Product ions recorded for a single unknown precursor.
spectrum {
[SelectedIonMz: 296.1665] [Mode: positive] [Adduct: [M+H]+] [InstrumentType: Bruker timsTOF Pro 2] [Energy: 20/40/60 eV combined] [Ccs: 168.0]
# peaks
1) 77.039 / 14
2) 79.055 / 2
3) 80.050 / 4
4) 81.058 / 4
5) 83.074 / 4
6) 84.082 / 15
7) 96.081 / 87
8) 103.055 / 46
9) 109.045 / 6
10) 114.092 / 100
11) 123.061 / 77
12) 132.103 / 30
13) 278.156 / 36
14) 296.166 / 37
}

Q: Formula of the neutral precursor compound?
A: C16H22FNO3
Q: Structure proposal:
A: CC(CC(=O)N1CCCC(O)(CO)C1)c1ccc(F)cc1
